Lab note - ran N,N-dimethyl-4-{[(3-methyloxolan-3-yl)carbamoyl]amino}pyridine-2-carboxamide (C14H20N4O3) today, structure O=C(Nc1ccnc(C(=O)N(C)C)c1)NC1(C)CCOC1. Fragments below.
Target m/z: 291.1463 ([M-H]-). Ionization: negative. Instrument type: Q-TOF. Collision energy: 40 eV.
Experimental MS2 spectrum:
164.0817 100 C8H10N3O-
149.0617 22
164.0889 15
92.0390 10 C5H4N2-
136.0879 7 C7H10N3-
121.0423 6 C6H5N2O-
Ion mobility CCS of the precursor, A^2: 177.9
